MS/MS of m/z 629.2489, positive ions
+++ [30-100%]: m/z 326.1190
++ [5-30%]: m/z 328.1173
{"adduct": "[2M+Na]+", "formula": "C17H21NO2S", "fragments": "326.1190 C17H21NNaO2S+", "instrument": "Bruker timsTOF Pro 2", "collision_energy": "20 eV", "ccs": "247.3"}
